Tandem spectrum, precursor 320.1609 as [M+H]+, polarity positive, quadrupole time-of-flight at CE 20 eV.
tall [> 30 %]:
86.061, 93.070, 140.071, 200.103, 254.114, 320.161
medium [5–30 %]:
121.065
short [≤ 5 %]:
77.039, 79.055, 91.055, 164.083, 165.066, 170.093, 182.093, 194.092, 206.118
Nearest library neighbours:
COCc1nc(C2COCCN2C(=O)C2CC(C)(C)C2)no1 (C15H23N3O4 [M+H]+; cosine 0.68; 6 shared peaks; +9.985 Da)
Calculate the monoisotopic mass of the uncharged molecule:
319.1532
Formulas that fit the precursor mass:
C16H21N3O4 (+1.3 ppm), C9H18F5N7 (-2.4 ppm), C13H25ClF3NO2 (+3.2 ppm), C14H26NO5P (-3.9 ppm); 30 CHNOPSFCl formulas within 10 ppm
Elemental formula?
C16H21N3O4
Best-matching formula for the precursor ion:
C16H22N3O4+
Interpret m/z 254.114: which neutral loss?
C5H6
What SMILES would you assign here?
COCc1nc(C2COCCN2C(=O)C2CC3C=CC2C3)no1
